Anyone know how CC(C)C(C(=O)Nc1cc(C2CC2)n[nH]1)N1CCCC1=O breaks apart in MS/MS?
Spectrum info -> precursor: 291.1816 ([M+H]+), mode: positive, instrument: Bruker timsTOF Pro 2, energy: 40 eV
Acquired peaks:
140.1075:100 86.0607:17 98.0607:10 245.1766:4 72.0815:3 69.0344:2
CCS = 174.1
